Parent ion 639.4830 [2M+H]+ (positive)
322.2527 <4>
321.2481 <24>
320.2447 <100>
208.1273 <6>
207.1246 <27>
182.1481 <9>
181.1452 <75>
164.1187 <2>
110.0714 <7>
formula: C17H29N5O
rdbe: 6
groups: urea
smiles: CCC1(CNC(=O)NC(c2nnc3n2CCC3)C(C)C)CCC1
instrument: Bruker timsTOF Pro 2
collision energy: 40 eV
ccs: 255.5
